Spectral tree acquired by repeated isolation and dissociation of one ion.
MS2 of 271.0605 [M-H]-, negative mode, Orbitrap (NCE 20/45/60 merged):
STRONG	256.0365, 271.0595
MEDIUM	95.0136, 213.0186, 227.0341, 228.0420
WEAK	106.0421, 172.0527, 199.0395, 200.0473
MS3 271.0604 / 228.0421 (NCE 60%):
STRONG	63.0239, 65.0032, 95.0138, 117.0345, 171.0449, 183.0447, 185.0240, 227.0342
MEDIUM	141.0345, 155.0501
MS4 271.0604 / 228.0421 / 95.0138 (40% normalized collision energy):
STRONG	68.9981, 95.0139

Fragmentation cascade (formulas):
C15H11O5-, minus C2H3O gives C13H8O4-
{"formula": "C15H12O5", "np_class": "Polyketides / Xanthones / Methyl xanthones", "smiles": "COc1cc(O)c2c(=O)c3c(C)cc(O)cc3oc2c1", "name": "Griseoxanthone C", "main_family": "Trichocomaceae"}
